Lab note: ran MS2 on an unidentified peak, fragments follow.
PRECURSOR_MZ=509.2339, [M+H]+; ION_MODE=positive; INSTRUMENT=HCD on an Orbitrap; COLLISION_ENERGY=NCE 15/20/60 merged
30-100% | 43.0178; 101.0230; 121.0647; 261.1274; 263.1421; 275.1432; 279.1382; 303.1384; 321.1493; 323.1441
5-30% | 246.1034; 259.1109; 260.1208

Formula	C27H34F2O7
Rdbe	10
Smiles	CCCC(=O)OC1(C(=O)COC(C)=O)CCC2C3CC(F)C4=CC(=O)C=CC4(C)C3(F)C(O)CC21C
Name	difluprednate
